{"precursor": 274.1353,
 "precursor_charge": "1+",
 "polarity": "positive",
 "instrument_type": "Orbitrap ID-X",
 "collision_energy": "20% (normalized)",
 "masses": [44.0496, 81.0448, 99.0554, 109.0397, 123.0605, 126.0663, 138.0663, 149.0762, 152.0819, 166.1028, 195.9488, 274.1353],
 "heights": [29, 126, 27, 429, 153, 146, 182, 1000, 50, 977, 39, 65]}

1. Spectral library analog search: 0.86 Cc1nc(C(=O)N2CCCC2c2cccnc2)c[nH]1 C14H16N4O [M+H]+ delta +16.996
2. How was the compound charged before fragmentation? [M+H]+
3. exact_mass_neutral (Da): 273.1277
4. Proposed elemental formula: C15H16FN3O
5. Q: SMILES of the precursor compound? c1cc(C2(C)CC2NC(=O)Cc2ccn[nH]2)ccc1F
6. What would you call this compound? N-[2-(4-fluorophenyl)-2-methylcyclopropyl]-2-(1H-pyrazol-5-yl)acetamide
